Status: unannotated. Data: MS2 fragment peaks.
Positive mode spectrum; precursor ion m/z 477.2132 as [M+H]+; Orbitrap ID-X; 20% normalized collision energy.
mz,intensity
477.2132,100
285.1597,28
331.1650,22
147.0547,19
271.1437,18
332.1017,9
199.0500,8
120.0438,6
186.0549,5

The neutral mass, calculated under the [M+H]+ assumption, is 477.2132 - 1.0073 = 476.2059 Da.
117 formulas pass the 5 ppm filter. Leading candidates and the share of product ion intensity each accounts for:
C26H28N4O5 -0.1 ppm, 100%
C24H30F2N4O2S +0.4 ppm, 100%
C25H34FN2O2PS -0.7 ppm, 100%
Candidate C26H28N4O5 preferred (-0.1 ppm, RDBE 15); candidates such as C24H30F2N4O2S achieve the same coverage only with more heteroatom kinds.
Fragment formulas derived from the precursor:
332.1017 C19H14N3O3+, loss of C7H15NO2
331.1650 C18H23N2O4+, loss of C8H6N2O
285.1597 C17H21N2O2+, loss of C9H8N2O3
271.1437 C16H19N2O2+, loss of C10H10N2O3
199.0500 C11H7N2O2+, loss of C15H22N2O3
186.0549 C11H8NO2+, loss of C15H21N3O3
147.0547 C8H7N2O+, loss of C18H22N2O4
120.0438 C7H6NO+, loss of C19H23N3O4
Substructure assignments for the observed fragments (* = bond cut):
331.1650 *C(CC1(O)c2ccccc2N2C(=O)C(CC(C)C)NC21)C(=O)OC
271.1437 *C(*)CC1(O)c2ccccc2N2C(=O)C(CC(C)C)NC21
199.0500 *CC(C(*)=O)n1cnc2ccccc2c1=O
147.0547 *n1cnc2ccccc2c1=O
We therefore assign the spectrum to N1C(CC(C)C)C(=O)N2c3ccccc3C(O)(CC(C(=O)OC)n3cnc4ccccc4c3=O)C12, a compound of formula C26H28N4O5.
What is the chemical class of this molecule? Organic acids and derivatives > Carboxylic acids and derivatives > Amino acids, peptides, and analogues
